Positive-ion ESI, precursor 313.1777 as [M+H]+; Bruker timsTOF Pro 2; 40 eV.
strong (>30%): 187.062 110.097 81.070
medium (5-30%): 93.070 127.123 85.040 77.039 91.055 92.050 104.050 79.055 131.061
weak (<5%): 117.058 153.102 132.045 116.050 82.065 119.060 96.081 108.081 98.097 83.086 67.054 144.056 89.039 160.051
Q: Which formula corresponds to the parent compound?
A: C16H20N6O
Q: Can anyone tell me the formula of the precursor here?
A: C16H21N6O+
Q: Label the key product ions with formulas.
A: 187.062 C9H7N4O+, 110.097 C7H12N+, 81.070 C6H9+
Q: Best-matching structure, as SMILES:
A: NC1CN(C(=O)Nc2cnn(-c3ccccc3)n2)CC12CCC2
Q: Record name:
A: 8-amino-N-(2-phenyl-2H-1,2,3-triazol-4-yl)-6-azaspiro[3.4]octane-6-carboxamide
